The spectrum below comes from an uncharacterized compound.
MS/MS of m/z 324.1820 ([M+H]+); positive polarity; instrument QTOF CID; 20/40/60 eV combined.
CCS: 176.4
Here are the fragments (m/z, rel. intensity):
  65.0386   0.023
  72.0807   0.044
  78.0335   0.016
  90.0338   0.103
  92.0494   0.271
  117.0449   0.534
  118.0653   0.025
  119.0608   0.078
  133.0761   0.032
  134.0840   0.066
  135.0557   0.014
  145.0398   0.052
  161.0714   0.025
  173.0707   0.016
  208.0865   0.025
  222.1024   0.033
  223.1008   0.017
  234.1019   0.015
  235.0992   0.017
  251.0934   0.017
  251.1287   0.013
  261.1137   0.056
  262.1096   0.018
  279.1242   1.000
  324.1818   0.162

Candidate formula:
C18H21N5O
In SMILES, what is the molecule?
Cc1nc(C(=O)N(CCN(C)C)Cc2ccccn2)ccc1C#N
